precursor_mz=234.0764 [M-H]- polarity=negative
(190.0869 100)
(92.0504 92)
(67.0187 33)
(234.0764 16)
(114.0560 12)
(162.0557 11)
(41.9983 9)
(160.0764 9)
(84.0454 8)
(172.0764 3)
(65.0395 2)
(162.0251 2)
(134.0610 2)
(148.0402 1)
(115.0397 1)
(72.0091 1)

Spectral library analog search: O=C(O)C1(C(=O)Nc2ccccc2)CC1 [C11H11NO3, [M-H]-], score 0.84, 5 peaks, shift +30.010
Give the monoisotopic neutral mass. 235.0845
Which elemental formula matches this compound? C12H13NO4
Label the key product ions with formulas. 190.0869 C11H12NO2-, 92.0504 C6H6N-, 67.0187 C4H3O-
Functional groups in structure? carboxylic acid, amide, benzene ring
Proposed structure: O=C(O)c1cccc(NC(=O)C2CCCO2)c1
MS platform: Orbitrap ID-X, MSn scans merged into one pseudo-MS2
Energy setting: stepped or merged NCE 20/30/40/60
